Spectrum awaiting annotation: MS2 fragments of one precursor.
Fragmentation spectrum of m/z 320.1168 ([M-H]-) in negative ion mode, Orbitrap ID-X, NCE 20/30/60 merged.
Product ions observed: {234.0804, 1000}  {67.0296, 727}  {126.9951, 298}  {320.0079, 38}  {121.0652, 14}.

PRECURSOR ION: C16H19ClN3O2-
FRAGMENTS: 126.9951 C6H4ClO-, 67.0296 C3H3N2-
FORMULA: C16H20ClN3O2
RDBE: 8
GROUPS: amide; benzene ring; imidazole; aryl chloride
SMILES: CC(C)(Oc1ccc(Cl)cc1)C(=O)NCCCn1ccnc1
